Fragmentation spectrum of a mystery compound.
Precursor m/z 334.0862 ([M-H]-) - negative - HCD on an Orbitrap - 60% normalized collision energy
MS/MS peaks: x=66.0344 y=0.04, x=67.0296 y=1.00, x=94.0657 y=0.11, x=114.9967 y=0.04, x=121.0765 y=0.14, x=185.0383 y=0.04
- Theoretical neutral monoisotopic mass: 335.0940
- Deduce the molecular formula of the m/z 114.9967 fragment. C3H3N2OS-
- What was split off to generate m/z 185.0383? C8H7NO2
- Deduce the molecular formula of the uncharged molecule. C15H17N3O4S
- What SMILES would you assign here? CN(c1ccc(C(=O)O)cc1)S(=O)(=O)c1ccnn1C1CCC1
